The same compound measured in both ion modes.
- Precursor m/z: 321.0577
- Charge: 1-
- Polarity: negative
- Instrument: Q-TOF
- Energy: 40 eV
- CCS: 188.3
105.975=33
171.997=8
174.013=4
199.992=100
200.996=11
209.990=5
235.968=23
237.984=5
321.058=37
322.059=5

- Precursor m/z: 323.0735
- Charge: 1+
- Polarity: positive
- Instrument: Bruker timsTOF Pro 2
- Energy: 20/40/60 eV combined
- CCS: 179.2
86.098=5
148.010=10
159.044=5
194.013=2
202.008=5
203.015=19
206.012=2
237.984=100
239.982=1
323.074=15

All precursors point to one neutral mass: 322.0650 from 321.0577 as [M-H]-; 322.0662 from 323.0735 as [M+H]+.
{"formula": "C14H15ClN4OS", "fragments": "from the [M-H]- precursor, 237.984 C9H5ClN3OS-; 235.968 C9H3ClN3OS-; 209.990 C8H5ClN3S-; 199.992 C9H2N3OS-; 171.997 C8H2N3S-", "smiles": "O=C(Nc1cnc(-c2ccc(Cl)s2)nc1)N1CCCCC1"}
